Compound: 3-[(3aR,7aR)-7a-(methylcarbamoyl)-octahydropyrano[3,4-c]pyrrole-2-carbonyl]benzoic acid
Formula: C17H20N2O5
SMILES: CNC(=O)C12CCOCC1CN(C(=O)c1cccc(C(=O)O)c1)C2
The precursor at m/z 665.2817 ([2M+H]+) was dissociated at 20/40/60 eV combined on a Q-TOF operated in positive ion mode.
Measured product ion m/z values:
126.0920:53 149.0243:167 167.1184:231 274.1079:80 315.1343:106 333.1452:999
